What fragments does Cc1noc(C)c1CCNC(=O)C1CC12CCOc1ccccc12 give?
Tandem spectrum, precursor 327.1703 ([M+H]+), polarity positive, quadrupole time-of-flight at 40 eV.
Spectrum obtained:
30-100%: 187.0764	169.0655	159.0811	144.0576	141.0706	131.0860	82.0653
5-30%: 124.0761
Collision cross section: 164.7
